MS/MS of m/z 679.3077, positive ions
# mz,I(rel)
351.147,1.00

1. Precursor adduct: [2M+Na]+
2. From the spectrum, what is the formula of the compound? C19H21FN2O2
3. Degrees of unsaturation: 10
4. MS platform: Bruker timsTOF Pro 2
5. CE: 20/40/60 eV combined
6. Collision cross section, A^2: 257.9
